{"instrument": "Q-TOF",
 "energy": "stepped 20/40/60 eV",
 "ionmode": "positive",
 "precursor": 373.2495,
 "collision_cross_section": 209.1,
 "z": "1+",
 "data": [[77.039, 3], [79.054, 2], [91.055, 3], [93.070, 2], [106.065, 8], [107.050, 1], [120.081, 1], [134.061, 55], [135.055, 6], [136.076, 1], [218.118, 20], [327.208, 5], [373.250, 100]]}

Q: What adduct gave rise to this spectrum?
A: [M+H]+
Q: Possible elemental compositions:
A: C22H32N2O3 (+2.5 ppm), C18H36F3O2P (+4.6 ppm), C16H33N6O2P (+5.3 ppm), C11H32N8O6 (-6.1 ppm), C27H32O (-8.3 ppm); 29 CHNOPSFCl formulas within 10 ppm
Q: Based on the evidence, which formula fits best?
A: C22H32N2O3
Q: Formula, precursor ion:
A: C22H33N2O3+
Q: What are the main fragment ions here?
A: 327.208 C20H27N2O2+; 218.118 C13H16NO2+; 134.061 C8H8NO+; 106.065 C7H8N+; 77.039 C6H5+
Q: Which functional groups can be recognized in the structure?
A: amide; benzene ring; pyrrolidine
Q: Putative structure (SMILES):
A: CCOC1CC2(CCN(C(=O)c3ccc(NC(=O)CC(C)C)c(C)c3)C2)C1
Q: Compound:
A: N-(4-{2-ethoxy-6-azaspiro[3.4]octane-6-carbonyl}-2-methylphenyl)-3-methylbutanamide
